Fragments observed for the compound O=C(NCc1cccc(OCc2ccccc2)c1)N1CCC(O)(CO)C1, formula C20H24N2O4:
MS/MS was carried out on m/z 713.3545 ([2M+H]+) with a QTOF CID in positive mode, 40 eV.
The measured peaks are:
m_z = np.array([100.0765, 118.0871, 197.0964, 208.1327, 339.1716, 357.1817])
intensity = np.array([8, 29, 5, 2, 5, 100])
CCS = 253.3
